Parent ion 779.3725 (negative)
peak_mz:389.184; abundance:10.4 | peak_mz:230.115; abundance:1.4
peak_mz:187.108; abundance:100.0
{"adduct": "[2M-H]-", "formula": "C19H26N4O5", "smiles": "c1ccccc1N1CC(NC(=O)N2CCOC(CN(C)CC(=O)O)C2)CC1=O", "instrument": "Bruker timsTOF Pro 2", "collision_energy": "60 eV", "ccs": "262.3"}
